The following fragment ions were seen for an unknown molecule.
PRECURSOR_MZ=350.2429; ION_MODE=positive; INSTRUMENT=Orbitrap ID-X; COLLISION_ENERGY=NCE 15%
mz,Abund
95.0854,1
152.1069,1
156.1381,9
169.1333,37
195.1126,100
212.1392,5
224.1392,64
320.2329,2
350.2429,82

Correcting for [M+H]+, the parent compound comes out at 350.2429 - 1.0073 = 349.2356 Da.
Mass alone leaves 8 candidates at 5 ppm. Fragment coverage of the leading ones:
C14H32ClN7O -0.2 ppm, 96%
C13H32N7O2P +0.3 ppm, 24%
C12H28FN9O2 +1.8 ppm, 24%
C19H31N3O3 -2.6 ppm, 100%
Fragment-based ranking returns C19H31N3O3; error = -2.6 ppm, RDBE = 6.
Reading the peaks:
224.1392 C11H18N3O2+, loss of C8H14O
212.1392 C10H18N3O2+, loss of C9H14O
195.1126 C10H15N2O2+, loss of C9H17NO
169.1333 C9H17N2O+, loss of C10H15NO2
156.1381 C9H18NO+, loss of C10H14N2O2
Which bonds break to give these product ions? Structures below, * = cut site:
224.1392 *CNC(=O)NC1CCN(C(=O)C2CC2)CC1
212.1392 *NC(=O)NC1CCN(C(=O)C2CC2)CC1
195.1126 *C(=O)NC1CCN(C(=O)C2CC2)CC1
169.1333 *NC1CCN(C(=O)C2CC2)CC1
Conclusion: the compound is CC(C)(CNC(=O)NC1CCN(C(=O)C2CC2)CC1)C1=CCOCC1, formula C19H31N3O3.
